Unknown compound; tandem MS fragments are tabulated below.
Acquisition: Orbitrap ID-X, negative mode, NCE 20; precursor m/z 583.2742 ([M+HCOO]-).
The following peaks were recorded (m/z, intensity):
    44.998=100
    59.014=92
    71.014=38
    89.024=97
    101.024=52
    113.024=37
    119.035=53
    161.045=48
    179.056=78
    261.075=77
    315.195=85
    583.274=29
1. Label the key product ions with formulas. 315.195 C20H27O3-, 179.056 C6H11O6-, 89.024 C3H5O3-, 59.014 C2H3O2-, 44.998 CHO2-
2. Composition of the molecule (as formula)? C28H42O10
3. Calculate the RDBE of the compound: 8
4. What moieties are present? ester, ketone, alcohol, glycoside
5. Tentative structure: CC(=O)OC12CC(C)C(O)C1C=C(COC1OC(CO)C(O)C(O)C1O)CCC1C(C=C(C)C2=O)C1(C)C
